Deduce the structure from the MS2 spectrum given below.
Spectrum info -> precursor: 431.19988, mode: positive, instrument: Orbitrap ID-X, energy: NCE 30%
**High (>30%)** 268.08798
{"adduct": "[M+H]+", "neutral_mass": "430.1917", "formula": "C24H23FN6O", "groups": "amide; benzene ring; pyridine; piperazine; pyrazole; aryl fluoride", "smiles": "Cc1nn(-c2ccc(F)cc2)c(-n2cccc2)c1C(=O)N1CCN(c2ccccn2)CC1", "name": "1-[1-(4-FLUOROPHENYL)-3-METHYL-5-(1H-PYRROL-1-YL)-1H-PYRAZOLE-4-CARBONYL]-4-(PYRIDIN-2-YL)PIPERAZINE"}
